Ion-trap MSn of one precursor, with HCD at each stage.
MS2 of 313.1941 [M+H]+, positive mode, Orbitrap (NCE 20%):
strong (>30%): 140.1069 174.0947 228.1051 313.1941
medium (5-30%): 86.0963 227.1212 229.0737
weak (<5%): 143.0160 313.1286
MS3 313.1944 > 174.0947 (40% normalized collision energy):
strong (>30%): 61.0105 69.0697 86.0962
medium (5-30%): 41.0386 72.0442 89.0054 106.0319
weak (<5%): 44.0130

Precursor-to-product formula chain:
C16H29N2O2S+ -(C8H13NO)-> C8H16NOS+
{"formula": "C16H28N2O2S", "smiles": "O=C(CCSCCC(=O)NC1CCCC1)NC1CCCC1", "name": "N-cyclopentyl-3-[3-(cyclopentylamino)-3-oxopropyl]sulfanylpropanamide"}
